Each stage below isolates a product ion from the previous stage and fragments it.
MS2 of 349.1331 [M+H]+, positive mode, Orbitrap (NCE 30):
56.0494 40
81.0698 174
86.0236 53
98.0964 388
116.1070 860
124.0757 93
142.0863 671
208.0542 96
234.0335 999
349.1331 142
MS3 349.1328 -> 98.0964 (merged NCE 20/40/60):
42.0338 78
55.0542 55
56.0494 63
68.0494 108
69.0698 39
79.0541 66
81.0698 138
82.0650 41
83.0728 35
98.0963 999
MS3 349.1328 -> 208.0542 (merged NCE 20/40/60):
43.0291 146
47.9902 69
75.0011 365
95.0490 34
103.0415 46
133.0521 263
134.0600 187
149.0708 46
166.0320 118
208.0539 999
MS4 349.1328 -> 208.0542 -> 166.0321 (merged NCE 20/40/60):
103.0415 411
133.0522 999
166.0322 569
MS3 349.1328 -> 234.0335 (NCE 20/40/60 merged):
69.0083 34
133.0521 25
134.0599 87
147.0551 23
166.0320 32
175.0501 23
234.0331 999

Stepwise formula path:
C16H21N4O3S+ -(C10H9N3O3S)-> C6H12N+
C16H21N4O3S+ -(C7H11NO2)-> C9H10N3OS+ -(CH2N2)-> C8H8NOS+
C16H21N4O3S+ -(C6H13NO)-> C10H8N3O2S+
Provide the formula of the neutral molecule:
C16H20N4O3S
Resolved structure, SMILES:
COc1ccc(-c2nnc(NC(=O)N3CC(O)C(C)(C)C3)s2)cc1
